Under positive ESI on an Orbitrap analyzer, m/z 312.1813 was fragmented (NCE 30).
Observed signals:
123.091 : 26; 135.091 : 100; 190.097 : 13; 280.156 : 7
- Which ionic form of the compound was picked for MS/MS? [M+H]+
- Which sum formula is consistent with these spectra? C17H21N5O
- Degree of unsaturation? 10
